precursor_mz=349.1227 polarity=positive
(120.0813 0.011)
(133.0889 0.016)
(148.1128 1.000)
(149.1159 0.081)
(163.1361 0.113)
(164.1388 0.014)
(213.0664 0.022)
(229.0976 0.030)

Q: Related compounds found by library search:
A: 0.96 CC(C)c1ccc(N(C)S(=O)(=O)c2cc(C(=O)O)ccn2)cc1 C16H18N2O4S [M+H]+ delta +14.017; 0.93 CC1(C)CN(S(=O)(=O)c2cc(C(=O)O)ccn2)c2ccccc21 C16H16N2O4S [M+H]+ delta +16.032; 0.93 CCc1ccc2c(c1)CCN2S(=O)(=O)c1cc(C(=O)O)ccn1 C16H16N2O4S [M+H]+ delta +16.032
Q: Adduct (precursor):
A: [M+H]+
Q: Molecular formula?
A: C17H20N2O4S
Q: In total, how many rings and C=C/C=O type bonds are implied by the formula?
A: 9
Q: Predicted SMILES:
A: OC(=O)c1ccnc(S(=O)(=O)N(C)c2ccc(C(C)(C)C)cc2)c1
Q: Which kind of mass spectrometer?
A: Bruker timsTOF Pro 2
Q: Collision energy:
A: 40 eV
Q: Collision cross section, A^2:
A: 185.4
